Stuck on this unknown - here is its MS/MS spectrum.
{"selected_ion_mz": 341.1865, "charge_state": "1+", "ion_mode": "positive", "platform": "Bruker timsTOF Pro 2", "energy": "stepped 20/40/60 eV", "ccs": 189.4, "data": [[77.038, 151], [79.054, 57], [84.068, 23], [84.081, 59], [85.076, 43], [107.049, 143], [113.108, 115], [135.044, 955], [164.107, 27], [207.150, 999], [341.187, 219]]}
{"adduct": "[M+H]+", "fragments": "207.150 C12H19N2O+, 135.044 C8H7O2+, 77.038 C6H5+", "diagnostic_ions": "77.038 = phenyl", "formula": "C20H24N2O3", "smiles": "Cc1ccc(C(=O)N2CCN(CCOc3ccccc3)CC2)c(O)c1"}
